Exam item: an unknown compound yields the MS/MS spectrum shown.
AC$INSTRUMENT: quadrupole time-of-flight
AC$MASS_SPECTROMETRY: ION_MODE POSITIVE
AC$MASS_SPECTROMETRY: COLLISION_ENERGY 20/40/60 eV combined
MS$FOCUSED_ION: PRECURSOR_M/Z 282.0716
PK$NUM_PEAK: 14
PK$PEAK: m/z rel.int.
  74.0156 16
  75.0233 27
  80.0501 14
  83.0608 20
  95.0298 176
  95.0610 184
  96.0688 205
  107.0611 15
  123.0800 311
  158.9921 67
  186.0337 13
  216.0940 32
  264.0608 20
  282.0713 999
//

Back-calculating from [M+H]+, 282.0716 - 1.0073 yields a neutral mass of 281.0643 Da.
Elemental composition C12H12FN3O2S (+3.2 ppm, RDBE 8), picked from 40 formulas within 10 ppm.
Identify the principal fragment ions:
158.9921 C6H4FO2S+, loss of C6H9N3
95.0298 C6H4F+, loss of C6H9N3O2S
Everything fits Cc1cc(C)nc(NS(=O)(=O)c2cccc(F)c2)n1, a C12H12FN3O2S molecule.
